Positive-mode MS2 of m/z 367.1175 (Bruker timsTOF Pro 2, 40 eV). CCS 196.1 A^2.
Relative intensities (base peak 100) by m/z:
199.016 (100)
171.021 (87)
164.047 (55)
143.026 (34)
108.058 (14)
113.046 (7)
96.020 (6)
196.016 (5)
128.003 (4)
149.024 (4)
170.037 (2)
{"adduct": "[M+H]+", "formula": "C16H19ClN4O4", "groups": "carboxylic acid, amide, methoxy, benzene ring, aryl chloride", "smiles": "COc1ccc(C(NC(=O)c2ncn(C(C)(C)C)n2)C(=O)O)cc1Cl"}
